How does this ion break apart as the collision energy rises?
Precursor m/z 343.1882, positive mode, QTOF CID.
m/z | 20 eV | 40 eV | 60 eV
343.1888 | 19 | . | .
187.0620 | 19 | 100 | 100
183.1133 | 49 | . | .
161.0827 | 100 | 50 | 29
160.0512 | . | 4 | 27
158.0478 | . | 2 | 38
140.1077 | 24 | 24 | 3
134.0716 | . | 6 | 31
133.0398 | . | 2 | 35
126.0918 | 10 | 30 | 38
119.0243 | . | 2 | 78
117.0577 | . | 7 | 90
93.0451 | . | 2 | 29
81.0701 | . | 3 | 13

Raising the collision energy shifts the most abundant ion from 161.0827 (C8H9N4+) to 187.0620 (C9H7N4O+).
Adduct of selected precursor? [M+H]+. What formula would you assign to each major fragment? 187.0620 C9H7N4O+, 183.1133 C9H15N2O2+, 161.0827 C8H9N4+, 160.0512 C8H6N3O+, 140.1077 C8H14NO+, 134.0716 C7H8N3+, 133.0398 C7H5N2O+, 126.0918 C7H12NO+. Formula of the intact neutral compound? C17H22N6O2. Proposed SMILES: c1cc(-n2cccn2)ncc1NC(=O)NC1CCC(C(=O)NC)CC1.
